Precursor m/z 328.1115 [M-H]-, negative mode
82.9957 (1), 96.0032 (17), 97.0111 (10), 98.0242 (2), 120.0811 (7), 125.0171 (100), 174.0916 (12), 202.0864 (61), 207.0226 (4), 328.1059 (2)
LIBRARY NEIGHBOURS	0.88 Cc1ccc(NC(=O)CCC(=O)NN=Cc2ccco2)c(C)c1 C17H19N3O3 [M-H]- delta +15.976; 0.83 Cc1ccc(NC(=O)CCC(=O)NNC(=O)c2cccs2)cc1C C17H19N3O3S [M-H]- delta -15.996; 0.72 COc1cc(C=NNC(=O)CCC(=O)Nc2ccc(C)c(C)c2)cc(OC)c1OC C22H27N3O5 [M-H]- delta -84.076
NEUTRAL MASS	329.1198
FORMULA	C17H19N3O2S
PRECURSOR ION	C17H18N3O2S-
GROUPS	amide, benzene ring, thiophene
SMILES	Cc1ccc(NC(=O)CCC(=O)NN=Cc2cccs2)cc1C
INSTRUMENT	Orbitrap ID-X
COLLISION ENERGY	merged NCE 15/20/60
